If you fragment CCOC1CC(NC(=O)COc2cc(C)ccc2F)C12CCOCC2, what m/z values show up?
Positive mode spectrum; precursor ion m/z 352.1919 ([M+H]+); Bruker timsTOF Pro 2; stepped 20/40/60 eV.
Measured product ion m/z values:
91.055:39 [C7H7+]; 93.070:39 [C7H9+]; 105.070:81 [C8H9+]; 109.045:45 [C7H6F+]; 123.081:100 [C8H11O+]; 139.056:79 [C8H8FO+]; 184.077:74 [C9H11FNO2+]; 306.150:55 [C17H21FNO3+]
Collision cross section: 184.9
